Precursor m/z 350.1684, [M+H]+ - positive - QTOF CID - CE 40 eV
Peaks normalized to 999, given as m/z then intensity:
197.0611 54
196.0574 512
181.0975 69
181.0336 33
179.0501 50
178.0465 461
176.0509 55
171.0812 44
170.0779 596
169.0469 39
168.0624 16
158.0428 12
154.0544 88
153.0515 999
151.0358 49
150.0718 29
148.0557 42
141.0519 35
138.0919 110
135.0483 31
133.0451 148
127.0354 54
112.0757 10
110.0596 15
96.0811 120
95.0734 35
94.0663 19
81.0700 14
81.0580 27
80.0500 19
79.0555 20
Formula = C18H21F2N3O2
Fragments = 196.0574 C10H8F2NO+, 178.0465 C10H6F2N+, 170.0779 C9H10F2N+, 153.0515 C9H7F2+, 133.0451 C9H6F+
Rdbe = 9
Name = N-[1-(3,5-dimethyl-1,2-oxazol-4-yl)propan-2-yl]-5,8-difluoro-1,2,3,4-tetrahydroisoquinoline-2-carboxamide
Smiles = Cc1noc(C)c1CC(C)NC(=O)N1CCc2c(F)ccc(F)c2C1
